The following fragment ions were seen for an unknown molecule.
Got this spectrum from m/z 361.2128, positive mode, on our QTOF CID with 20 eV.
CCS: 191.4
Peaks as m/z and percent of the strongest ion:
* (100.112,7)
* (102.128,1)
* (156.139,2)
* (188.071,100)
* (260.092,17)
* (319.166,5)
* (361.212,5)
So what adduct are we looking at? [M+H]+. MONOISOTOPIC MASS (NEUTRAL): 360.2049. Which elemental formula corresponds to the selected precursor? C20H29N2O4+. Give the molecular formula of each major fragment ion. 319.166 C17H23N2O4+; 260.092 C14H14NO4+; 188.071 C11H10NO2+; 100.112 C6H14N+. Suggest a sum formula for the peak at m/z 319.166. C17H23N2O4+. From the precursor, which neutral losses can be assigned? C3H6 (propene) to 319.166. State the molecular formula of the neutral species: C20H28N2O4. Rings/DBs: 8. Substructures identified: ester; amide; lactam; benzene ring. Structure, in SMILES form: c1(C(=O)OC(C)C(=O)N(C(C)C)C(C)C)cccc(N2CCCC2=O)c1.
